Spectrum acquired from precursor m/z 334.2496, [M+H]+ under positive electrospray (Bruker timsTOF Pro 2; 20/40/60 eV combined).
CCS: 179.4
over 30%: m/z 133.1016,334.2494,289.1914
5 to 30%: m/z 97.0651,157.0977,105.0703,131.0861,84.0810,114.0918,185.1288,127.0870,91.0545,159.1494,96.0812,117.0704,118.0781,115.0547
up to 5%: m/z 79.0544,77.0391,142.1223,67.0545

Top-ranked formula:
C19H31N3O2
Top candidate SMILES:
Cc1ccc(C)c(C(C)NC(=O)NCC2(N(C)C)CCOCC2)c1
